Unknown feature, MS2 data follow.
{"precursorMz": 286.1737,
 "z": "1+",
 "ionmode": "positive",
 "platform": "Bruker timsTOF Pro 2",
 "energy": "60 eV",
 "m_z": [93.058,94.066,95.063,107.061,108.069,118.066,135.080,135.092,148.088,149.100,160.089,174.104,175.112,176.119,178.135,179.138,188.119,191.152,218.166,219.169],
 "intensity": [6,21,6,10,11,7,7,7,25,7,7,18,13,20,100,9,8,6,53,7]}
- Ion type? [M+H]+
- Predicted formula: C14H21F2N3O
- What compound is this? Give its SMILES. CCCCc1nc(C)cc(N2CCC(OC(F)F)C2)n1
